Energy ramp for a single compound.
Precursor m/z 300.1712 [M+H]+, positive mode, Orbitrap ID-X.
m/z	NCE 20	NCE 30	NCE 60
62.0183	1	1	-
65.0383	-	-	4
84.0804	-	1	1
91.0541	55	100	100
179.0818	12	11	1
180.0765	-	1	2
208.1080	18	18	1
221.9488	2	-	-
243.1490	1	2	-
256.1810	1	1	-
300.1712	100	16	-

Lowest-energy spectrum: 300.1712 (C17H22N3O2+) on top. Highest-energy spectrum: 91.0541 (C7H7+) on top.
FRAGMENTS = 208.1080 C10H14N3O2+, 179.0818 C9H11N2O2+, 91.0541 C7H7+
FORMULA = C17H21N3O2
SMILES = Cn1c(=O)cc(N2CCCCC2)n(Cc2ccccc2)c1=O
